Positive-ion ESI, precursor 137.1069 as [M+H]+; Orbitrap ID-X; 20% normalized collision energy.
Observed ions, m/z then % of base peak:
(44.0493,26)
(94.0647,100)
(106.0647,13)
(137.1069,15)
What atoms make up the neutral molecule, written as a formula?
C8H12N2
Neutral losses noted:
CH5N (methylamine) to 106.0647
What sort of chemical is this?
Organonitrogen compounds / Amines
Predicted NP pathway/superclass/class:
Alkaloids > Nicotinic acid alkaloids
Which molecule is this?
betahistine
Annotated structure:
n1ccccc1CCNC
In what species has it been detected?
Caenorhabditis elegans
